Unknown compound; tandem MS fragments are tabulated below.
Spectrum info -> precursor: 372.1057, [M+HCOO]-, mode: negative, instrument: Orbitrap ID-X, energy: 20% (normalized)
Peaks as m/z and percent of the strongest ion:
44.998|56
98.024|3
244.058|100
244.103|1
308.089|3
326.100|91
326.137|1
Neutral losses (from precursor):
CH2O2 (formic acid from the adduct) to 326.100
Formula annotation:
C16H16F3NO3
In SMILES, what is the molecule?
C(=O)(NCC(C)(O)Cc1ccco1)c1ccccc1C(F)(F)F
